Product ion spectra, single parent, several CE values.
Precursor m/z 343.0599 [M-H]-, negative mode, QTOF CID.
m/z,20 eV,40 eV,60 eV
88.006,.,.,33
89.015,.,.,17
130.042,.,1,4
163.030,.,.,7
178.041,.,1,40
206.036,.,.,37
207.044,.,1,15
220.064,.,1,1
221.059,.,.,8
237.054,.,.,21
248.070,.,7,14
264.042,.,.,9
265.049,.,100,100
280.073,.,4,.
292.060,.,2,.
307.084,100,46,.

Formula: C16H13ClN4O3
Smiles: COC(=O)c1ccc2c(=O)[nH]c(C(Cl)=Cc3cnn(C)c3)nc2c1
